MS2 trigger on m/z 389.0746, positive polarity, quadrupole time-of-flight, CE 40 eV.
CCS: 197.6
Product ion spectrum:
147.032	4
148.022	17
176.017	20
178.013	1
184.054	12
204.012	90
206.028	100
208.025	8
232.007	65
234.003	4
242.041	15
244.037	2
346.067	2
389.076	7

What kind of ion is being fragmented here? [M+H]+. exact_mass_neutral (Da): 388.0664. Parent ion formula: C17H17N4O3S2+. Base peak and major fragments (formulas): 232.007 C11H6NO3S+, 206.028 C10H8NO2S+, 204.012 C10H6NO2S+, 176.017 C9H6NOS+, 148.022 C8H6NS+. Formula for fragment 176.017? C9H6NOS+. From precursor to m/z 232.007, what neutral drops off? C6H11N3S. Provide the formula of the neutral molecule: C17H16N4O3S2. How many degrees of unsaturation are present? 12. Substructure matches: amide, benzene ring, thiazole. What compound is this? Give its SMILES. CC(C)(C)c1nnc(NC(=O)c2cnc(-c3ccc4c(c3)OCO4)s2)s1.
